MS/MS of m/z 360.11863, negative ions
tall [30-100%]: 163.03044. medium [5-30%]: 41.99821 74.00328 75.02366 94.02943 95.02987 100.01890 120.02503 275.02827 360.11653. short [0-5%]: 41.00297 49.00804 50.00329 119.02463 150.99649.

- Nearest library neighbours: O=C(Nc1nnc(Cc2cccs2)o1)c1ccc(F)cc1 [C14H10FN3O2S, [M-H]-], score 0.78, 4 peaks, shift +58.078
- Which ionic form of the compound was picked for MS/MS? [M-H]-
- What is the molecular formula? C18H20FN3O2S
- Structure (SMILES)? O=C(CCc1csc(NC(=O)c2ccc(F)cc2)n1)NC1CCCC1
- Which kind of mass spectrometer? Orbitrap ID-X, MSn scans merged into one pseudo-MS2
- CE: NCE 20/40/45/60 merged
